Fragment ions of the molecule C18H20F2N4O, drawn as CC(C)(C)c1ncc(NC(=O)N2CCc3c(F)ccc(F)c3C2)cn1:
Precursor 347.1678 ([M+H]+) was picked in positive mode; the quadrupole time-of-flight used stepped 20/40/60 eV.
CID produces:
minor, <5%:
122.0361 135.0448 137.0714
moderate, 5-30%:
148.0512 162.0670 163.0745 170.0784
major, >30%:
178.0986 347.1685
CCS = 188.6
